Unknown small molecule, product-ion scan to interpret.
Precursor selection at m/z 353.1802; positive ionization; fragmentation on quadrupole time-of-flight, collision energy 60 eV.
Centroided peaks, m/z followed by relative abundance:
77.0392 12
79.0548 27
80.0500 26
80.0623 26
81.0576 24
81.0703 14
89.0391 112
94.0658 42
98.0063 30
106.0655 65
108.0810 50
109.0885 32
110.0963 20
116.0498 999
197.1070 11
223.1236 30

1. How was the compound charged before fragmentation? [M+H]+
2. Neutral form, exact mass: 352.1722
3. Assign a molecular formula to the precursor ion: C20H25N4S+
4. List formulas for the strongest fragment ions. 116.0498 C8H6N+; 108.0810 C7H10N+; 106.0655 C7H8N+; 94.0658 C6H8N+; 89.0391 C7H5+
5. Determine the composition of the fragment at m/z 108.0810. C7H10N+
6. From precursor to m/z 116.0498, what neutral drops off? C12H19N3S
7. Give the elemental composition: C20H24N4S
8. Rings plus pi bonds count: 11
9. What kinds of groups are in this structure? tertiary amine; nitrile; benzene ring; piperidine; thiazole
10. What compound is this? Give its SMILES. CN(Cc1nccs1)C1CC12CCN(Cc1cccc(C#N)c1)CC2
